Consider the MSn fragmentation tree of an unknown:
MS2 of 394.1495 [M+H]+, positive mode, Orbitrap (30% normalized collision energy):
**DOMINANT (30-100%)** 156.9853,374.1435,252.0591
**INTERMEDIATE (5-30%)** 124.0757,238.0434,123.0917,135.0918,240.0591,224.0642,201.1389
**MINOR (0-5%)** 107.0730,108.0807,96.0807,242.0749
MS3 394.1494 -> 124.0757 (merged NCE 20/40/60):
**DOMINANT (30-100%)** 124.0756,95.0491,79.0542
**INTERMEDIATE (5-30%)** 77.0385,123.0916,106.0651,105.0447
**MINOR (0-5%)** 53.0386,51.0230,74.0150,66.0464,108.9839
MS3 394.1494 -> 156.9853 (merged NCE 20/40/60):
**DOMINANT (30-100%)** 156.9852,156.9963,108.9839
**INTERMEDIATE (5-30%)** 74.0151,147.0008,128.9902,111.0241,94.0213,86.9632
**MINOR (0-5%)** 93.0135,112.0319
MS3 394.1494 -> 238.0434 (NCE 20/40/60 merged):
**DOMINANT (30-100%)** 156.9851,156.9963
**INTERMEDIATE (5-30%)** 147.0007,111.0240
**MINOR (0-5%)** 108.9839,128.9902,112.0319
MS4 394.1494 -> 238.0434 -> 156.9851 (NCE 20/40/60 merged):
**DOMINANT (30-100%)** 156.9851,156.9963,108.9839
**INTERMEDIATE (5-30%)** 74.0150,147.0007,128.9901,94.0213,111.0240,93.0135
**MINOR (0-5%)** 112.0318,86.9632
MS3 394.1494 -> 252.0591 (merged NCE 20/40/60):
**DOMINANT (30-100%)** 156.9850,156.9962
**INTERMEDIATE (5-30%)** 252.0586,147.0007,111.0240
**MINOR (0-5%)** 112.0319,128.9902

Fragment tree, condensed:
C20H23ClF2N3O+ -(C13H13ClF2N2)-> C7H10NO+
C20H23ClF2N3O+ -(C13H20FN3)-> C7H3ClFO+
C20H23ClF2N3O+ -(C8H13FN2)-> C12H10ClFNO+ -(C5H7N)-> C7H3ClFO+
C20H23ClF2N3O+ -(C7H11FN2)-> C13H12ClFNO+
{"formula": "C20H22ClF2N3O", "name": "Befiradol", "smiles": "Cc1ccc(CNCC2(F)CCN(C(=O)c3ccc(F)c(Cl)c3)CC2)nc1"}
